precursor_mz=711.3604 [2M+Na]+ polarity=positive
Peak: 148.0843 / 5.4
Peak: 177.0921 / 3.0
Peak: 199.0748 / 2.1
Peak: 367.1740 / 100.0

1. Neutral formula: C18H24N4O3
2. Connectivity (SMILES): c1c(CN(C)C(=O)NC(C)c2ccc3c(c2)OCCCO3)cnn1C
3. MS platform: Bruker timsTOF Pro 2
4. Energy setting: 60 eV
5. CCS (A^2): 259.4
